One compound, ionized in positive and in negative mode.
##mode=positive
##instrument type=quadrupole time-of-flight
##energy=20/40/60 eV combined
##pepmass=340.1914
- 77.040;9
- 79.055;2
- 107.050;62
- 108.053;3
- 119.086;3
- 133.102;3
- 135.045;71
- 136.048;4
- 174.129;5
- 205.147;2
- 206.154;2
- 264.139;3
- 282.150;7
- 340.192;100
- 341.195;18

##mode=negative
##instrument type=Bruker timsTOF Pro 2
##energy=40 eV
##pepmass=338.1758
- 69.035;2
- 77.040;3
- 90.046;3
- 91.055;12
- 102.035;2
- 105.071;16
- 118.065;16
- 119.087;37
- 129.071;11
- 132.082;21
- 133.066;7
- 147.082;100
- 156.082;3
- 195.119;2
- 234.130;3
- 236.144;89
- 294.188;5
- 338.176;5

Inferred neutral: 339.1841 from 340.1914 as [M+H]+; 339.1831 from 338.1758 as [M-H]-
formula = C21H25NO3
fragments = from the [M+H]+ precursor, 282.150 C18H20NO2+, 174.129 C12H16N+, 135.045 C8H7O2+, 107.050 C7H7O+, 77.040 C6H5+
name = 4-{[2-(2,5-dimethylphenyl)-5-methylmorpholin-4-yl]methyl}benzoic acid
smiles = c1(C(=O)O)ccc(CN2CC(c3cc(C)ccc3C)OCC2C)cc1
